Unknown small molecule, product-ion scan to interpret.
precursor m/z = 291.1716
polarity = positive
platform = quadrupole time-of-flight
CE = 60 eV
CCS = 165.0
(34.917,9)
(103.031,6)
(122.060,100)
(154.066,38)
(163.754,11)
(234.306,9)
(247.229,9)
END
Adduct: [M+H-H2O]+
Formula: C16H24N2O4
Groups: carboxylic acid; amide; methoxy
Smiles: COC1CCCC(C(NC(=O)c2ccc(C)n2C)C(=O)O)C1
Name: 2-[(1,5-dimethyl-1H-pyrrol-2-yl)formamido]-2-(3-methoxycyclohexyl)acetic acid
